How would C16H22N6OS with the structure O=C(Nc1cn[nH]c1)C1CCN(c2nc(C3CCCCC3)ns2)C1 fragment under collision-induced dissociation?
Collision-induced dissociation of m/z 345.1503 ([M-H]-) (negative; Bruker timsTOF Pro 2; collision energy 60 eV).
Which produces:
67.0191:32[C4H3O-] 81.0461:18[C4H5N2-] 82.0409:40[C3H4N3-] 94.0417:4[C4H4N3-] 95.0613:100[C5H7N2-] 108.0202:85[C4H2N3O-] 109.0397:49[C5H5N2O-] 121.0406:3[C6H5N2O-] 121.0440:7 134.0337:3 148.0887:3[C8H10N3-] 150.0674:62[C7H8N3O-] 182.0750:7[C8H12N3S-] 222.1085:6[C11H16N3S-] 250.1042:8[C12H16N3OS-]
